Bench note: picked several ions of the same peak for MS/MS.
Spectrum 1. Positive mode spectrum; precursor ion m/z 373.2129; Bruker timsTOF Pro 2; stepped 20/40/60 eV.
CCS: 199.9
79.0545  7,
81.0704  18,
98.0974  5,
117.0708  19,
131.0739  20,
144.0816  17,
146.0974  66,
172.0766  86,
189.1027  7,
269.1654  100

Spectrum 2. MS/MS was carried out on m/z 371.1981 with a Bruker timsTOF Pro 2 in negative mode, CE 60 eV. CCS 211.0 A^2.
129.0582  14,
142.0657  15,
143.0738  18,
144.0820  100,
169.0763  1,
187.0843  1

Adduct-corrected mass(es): 372.2056 from 373.2129 as [M+H]+, 372.2054 from 371.1981 as [M-H]-.
{"formula": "C21H28N2O4", "fragments": "from the [M-H]- precursor, 144.0820 C10H10N-, 143.0738 C10H9N-, 142.0657 C10H8N-, 129.0582 C9H7N-", "smiles": "C(=O)(NC1CCC(OCC(=O)OCC)CC1)c1cc2c(C)c(C)ccc2[nH]1"}
